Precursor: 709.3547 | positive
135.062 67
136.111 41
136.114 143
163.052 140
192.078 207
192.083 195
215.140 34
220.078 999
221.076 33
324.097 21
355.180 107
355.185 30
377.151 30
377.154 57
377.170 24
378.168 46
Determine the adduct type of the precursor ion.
[2M+H]+
Formula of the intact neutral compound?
C21H23FN2O2
Fragment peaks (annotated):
136.111 C9H14N+
Please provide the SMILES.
Cc1cc(C)c(NC(=O)CNC(=O)C2(c3ccc(F)cc3)CC2)c(C)c1
Instrument:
Bruker timsTOF Pro 2
Energy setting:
40 eV
Collision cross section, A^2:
264.6
